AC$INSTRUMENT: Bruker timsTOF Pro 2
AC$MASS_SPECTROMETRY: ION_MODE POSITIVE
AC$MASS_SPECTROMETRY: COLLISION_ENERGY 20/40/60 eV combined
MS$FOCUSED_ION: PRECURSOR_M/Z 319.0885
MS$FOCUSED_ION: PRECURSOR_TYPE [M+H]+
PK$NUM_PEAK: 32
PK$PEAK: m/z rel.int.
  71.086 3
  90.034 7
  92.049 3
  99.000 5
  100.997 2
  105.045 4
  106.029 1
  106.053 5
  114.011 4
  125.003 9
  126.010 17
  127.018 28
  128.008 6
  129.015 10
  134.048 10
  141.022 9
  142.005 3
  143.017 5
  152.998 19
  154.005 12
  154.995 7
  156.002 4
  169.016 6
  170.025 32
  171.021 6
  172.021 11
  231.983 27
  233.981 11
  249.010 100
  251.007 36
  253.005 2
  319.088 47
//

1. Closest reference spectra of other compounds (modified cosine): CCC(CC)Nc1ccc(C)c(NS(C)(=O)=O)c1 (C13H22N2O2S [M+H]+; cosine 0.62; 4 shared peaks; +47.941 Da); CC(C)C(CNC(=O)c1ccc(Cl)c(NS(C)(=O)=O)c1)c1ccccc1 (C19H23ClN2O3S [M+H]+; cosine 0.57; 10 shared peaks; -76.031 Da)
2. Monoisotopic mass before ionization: 318.0805
3. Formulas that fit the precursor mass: C12H16F5O2P (+1.3 ppm), C10H22O7S2 (+1.7 ppm), C13H19ClN2O3S (+2.3 ppm), C7H20ClN6O2PS (+5.5 ppm), C8H13F3N4O6 (+7.9 ppm); 77 CHNOPSFCl formulas within 10 ppm
4. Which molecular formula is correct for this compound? C13H19ClN2O3S
5. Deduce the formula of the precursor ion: C13H20ClN2O3S+
6. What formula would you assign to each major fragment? 249.010 C8H10ClN2O3S+, 231.983 C8H7ClNO3S+, 126.010 C6H5ClN+
7. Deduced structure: CC(C)C(C)NC(=O)c1ccc(Cl)c(NS(C)(=O)=O)c1
